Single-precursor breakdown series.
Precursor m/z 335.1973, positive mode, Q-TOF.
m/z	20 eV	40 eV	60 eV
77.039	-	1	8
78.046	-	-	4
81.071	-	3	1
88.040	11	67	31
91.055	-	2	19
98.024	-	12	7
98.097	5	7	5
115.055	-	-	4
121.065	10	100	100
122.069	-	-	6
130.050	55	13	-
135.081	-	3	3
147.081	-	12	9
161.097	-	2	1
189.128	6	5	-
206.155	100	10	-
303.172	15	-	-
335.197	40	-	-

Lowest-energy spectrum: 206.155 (C13H20NO+) on top. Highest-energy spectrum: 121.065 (C8H9O+) on top.
Adduct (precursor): [M+H]+
Dominant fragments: 303.172 C17H23N2O3+, 206.155 C13H20NO+, 147.081 C10H11O+, 130.050 C5H8NO3+, 121.065 C8H9O+, 98.024 C4H4NO2+, 91.055 C7H7+, 88.040 C3H6NO2+
Molecular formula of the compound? C18H26N2O4
Annotation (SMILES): C(=O)(CCNC(=O)OC)N1CCCCCC1c1ccc(OC)cc1
Which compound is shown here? methyl N-{3-[2-(4-methoxyphenyl)azepan-1-yl]-3-oxopropyl}carbamate
